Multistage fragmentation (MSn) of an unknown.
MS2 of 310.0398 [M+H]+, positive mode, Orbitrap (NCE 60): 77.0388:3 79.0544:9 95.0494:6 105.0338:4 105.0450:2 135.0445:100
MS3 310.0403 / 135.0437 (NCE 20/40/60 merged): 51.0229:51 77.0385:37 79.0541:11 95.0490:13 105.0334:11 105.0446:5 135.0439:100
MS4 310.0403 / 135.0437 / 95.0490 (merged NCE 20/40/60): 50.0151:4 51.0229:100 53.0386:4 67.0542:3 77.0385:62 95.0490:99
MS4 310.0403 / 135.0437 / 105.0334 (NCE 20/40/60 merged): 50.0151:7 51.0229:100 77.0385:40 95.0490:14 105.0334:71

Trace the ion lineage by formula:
C15H14Cl2NO2+, minus C7H7Cl2N gives C8H7O2+, minus C2O gives C6H7O+
C15H14Cl2NO2+, minus C7H7Cl2N gives C8H7O2+, minus CH2O gives C7H5O+
1. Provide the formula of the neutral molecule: C15H13Cl2NO2
2. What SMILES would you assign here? Clc1cccc(CNCc2ccc3c(c2)OCO3)c1Cl
